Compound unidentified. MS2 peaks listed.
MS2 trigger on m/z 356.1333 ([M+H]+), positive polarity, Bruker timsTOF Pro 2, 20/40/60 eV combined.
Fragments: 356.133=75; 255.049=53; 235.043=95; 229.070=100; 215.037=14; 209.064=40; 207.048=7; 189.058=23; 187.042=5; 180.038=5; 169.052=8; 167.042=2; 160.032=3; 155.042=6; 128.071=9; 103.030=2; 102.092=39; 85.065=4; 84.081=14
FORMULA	C15H16F3N5O2
GROUPS	alcohol, urea, pyridine, pyrrolidine, pyrazole, trifluoromethyl
SMILES	O=C(Nc1ccn(-c2ncccc2C(F)(F)F)n1)N1CCCC1CO
